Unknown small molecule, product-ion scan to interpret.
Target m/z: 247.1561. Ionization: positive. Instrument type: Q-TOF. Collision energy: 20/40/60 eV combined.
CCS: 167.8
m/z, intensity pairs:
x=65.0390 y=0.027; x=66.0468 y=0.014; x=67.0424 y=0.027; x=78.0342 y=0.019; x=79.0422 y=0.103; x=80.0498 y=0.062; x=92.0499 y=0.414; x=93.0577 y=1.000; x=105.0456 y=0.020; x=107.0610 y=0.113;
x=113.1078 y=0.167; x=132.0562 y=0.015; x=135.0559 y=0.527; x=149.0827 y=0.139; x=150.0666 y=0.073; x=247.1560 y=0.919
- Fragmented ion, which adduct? [M+H]+
- Neutral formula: C13H18N4O
- Common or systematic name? 5-(2,2-dimethylpropyl)-N-[(pyridin-3-yl)methyl]-1,3,4-oxadiazol-2-amine
- Deduced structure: CC(C)(C)Cc1nnc(NCc2cccnc2)o1
